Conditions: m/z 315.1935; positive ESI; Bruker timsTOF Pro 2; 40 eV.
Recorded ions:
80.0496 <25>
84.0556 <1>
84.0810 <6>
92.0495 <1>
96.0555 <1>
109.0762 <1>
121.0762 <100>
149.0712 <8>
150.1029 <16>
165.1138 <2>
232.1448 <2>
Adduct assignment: [M+H]+. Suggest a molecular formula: C16H22N6O. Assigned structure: Cc1nc(C2CCCCN2C(=O)c2nc(C)c(C)nc2C)n[nH]1.
